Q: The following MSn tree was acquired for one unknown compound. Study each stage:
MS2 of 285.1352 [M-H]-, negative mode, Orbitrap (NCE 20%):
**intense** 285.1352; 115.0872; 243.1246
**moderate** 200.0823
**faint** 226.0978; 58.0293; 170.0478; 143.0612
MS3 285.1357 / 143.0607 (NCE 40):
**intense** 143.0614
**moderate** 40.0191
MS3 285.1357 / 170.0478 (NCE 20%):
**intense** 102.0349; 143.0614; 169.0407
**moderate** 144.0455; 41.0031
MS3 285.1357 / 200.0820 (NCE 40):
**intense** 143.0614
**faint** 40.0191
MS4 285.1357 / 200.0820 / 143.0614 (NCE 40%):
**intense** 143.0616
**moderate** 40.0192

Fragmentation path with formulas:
C15H17N4O2-, minus C6H10N2O2 gives C9H7N2-
C15H17N4O2-, minus C5H11N2O gives C10H6N2O-
C15H17N4O2-, minus C4H7NO gives C11H10N3O-, minus C2H3NO gives C9H7N2-
formula: C15H18N4O2
smiles: CC(=O)NCCN(C)C(=O)c1ccccc1-c1ncc[nH]1
